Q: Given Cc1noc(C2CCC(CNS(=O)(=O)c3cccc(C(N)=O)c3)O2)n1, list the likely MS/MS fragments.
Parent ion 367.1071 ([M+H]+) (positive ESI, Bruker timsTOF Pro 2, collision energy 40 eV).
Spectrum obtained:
strong, > 30 %: 103.0187 [C7H3O+] 209.9858 120.0448 [C7H6NO+] 184.0071 [C7H6NO3S+] 265.0288 168.9959 [C7H5O3S+] 105.0340 [C7H5O+] 266.0487 [C12H12NO4S+]
CCS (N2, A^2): 175.7
